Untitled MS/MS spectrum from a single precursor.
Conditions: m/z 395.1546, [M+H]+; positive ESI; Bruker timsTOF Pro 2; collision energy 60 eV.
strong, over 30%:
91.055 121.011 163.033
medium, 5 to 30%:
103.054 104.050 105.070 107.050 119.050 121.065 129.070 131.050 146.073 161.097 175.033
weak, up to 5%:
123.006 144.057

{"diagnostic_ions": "91.055 = benzyl/tropylium", "formula": "C21H22N4O2S", "rdbe": "13", "smiles": "COc1ccccc1C1CCCN1C(=O)NCc1nnc(-c2ccccc2)s1"}
